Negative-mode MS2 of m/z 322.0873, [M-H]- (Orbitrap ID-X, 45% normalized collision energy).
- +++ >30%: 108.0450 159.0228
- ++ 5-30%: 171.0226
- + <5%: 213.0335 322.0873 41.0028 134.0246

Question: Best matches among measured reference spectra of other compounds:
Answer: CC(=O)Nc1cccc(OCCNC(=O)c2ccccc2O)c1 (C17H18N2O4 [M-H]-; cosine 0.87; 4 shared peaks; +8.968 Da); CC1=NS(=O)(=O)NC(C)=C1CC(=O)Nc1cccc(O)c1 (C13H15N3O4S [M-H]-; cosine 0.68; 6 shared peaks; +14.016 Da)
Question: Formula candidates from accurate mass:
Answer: C14H15ClFN5O (-1.1 ppm), C14H17N3O4S (+1.9 ppm), C13H19ClFNO5 (+3.1 ppm); 34 CHNOPSFCl formulas within 5 ppm
Question: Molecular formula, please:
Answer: C14H17N3O4S
Question: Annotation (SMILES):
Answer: CC1=NS(=O)(=O)NC(C)=C1CCC(=O)Nc1ccc(O)cc1
